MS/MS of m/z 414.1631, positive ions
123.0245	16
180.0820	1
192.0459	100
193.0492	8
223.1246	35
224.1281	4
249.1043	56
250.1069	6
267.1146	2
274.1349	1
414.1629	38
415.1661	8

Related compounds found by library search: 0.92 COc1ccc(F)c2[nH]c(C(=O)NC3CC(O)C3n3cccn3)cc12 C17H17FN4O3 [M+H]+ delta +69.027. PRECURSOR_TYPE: [M+H]+. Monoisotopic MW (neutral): 413.1551. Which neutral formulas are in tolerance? C22H21F2N3O3 (+1.8 ppm), C16H32ClN3O3S2 (-3.7 ppm), C30H20FN (-5.2 ppm), C17H30ClFNO5P (+5.8 ppm); 138 CHNOPSFCl formulas within 10 ppm. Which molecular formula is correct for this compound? C22H21F2N3O3. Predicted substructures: amide, methoxy, benzene ring, indole, aryl fluoride. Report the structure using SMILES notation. COc1ccc(F)c2[nH]c(C(=O)N3CCCN(C(=O)c4cccc(F)c4)CC3)cc12. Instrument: Bruker timsTOF Pro 2. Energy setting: 20 eV. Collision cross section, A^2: 193.7.
